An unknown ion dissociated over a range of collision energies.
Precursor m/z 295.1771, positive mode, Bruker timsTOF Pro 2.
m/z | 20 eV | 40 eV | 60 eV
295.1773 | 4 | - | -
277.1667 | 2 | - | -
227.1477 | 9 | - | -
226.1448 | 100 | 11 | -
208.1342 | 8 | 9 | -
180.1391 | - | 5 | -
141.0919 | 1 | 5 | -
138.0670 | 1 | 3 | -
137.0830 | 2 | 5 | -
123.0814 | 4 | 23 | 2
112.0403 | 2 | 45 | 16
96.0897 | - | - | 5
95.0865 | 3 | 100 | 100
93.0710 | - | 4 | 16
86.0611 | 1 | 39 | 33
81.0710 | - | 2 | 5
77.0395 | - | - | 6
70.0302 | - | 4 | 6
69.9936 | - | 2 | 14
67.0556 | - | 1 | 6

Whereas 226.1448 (C12H20NO3+) is the most intense fragment under gentle conditions, 95.0865 (C7H11+) prevails under harsh ones.
1. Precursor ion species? [M+H]+
2. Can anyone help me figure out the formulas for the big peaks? 226.1448 C12H20NO3+, 123.0814 C8H11O+, 112.0403 C5H6NO2+, 95.0865 C7H11+, 93.0710 C7H9+, 86.0611 C4H8NO+
3. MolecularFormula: C14H22N4O3
4. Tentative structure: O=C(CCCn1cncn1)NC1CCCCCC1C(=O)O
